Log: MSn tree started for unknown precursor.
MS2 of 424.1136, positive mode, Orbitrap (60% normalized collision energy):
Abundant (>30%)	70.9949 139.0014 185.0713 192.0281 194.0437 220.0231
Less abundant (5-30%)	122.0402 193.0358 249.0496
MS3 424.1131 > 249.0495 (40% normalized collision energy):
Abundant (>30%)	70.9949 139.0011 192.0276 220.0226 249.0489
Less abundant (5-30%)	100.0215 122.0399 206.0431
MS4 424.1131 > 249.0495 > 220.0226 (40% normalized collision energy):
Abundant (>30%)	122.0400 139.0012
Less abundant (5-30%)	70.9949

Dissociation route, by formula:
C22H19FN3O3S+ -(C10H9NO2)-> C12H10FN2OS+ -(CH3N)-> C11H7FNOS+
Adduct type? [M+H]+
Formula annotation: C22H18FN3O3S
Q: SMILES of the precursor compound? Cc1nc(-c2ccccc2F)sc1C(=O)NC(Cc1c[nH]c2ccccc12)C(=O)O
